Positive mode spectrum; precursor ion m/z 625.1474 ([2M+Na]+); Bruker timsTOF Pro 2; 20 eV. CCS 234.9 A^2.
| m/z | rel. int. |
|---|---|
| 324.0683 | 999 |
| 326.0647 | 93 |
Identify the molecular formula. C13H16FNO4S
Which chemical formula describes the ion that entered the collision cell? C26H32F2N2NaO8S2+
